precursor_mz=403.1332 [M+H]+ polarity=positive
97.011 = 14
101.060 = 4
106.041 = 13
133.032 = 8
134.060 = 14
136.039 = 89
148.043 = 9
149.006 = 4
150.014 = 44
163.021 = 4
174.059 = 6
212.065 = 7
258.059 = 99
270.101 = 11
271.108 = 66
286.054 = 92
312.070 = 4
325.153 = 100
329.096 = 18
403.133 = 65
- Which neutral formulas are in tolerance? C12H21ClF6N4O2 (+0.5 ppm), C20H19F5O3 (+1.2 ppm), C18H16F2N6O3 (+1.8 ppm), C20H22N2O5S (+2.4 ppm), C19H25Cl2FN2O2 (-4.4 ppm); 89 CHNOPSFCl formulas within 5 ppm
- Which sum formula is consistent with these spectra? C20H22N2O5S
- Assign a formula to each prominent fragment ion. 286.054 C15H12NO3S+; 258.059 C14H12NO2S+; 136.039 C7H6NO2+
- Substructures: ester, secondary amine, nitro, thioether, benzene ring
- Structural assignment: CCOC(=O)C1CSC(Cc2ccc(OCc3ccc([N+](=O)[O-])cc3)cc2)N1
- Instrument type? Orbitrap ID-X
- Energy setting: NCE 20%
